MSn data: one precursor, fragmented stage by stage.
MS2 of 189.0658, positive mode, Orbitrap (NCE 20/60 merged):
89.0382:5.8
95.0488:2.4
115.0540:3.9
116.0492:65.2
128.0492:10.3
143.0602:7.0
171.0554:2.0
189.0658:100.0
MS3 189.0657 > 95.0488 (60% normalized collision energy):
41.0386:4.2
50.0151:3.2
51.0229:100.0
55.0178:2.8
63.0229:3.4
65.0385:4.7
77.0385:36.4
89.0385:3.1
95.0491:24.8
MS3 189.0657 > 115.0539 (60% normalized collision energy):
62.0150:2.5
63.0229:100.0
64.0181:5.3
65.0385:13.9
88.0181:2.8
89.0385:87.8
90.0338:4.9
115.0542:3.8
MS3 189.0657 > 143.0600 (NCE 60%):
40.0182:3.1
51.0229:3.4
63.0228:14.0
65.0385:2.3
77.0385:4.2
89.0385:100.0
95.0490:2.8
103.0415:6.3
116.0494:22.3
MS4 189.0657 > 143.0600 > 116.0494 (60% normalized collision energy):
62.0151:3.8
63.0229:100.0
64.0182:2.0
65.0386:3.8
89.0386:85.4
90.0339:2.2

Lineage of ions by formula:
C10H9N2O2+ -(CH2O2)-> C9H7N2+ -(CHN)-> C8H6N+
adduct: [M+H]+
formula: C10H8N2O2
smiles: O=C(O)c1cnc(-c2ccccc2)[nH]1
name: 2-phenyl-1H-imidazole-4-carboxylic acid
